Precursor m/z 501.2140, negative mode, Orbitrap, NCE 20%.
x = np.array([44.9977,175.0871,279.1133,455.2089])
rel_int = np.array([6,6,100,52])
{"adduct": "[M+HCOO]-", "formula": "C27H28N4O3", "precursor_ion": "C28H29N4O5-", "fragments": "455.2089 C27H27N4O3-, 279.1133 C17H15N2O2-, 175.0871 C10H11N2O-", "smiles": "Cc1ccc(CNC(=O)c2cccc(CNC(=O)Nc3ccc4c(c3)CCC(=O)N4C)c2)cc1"}
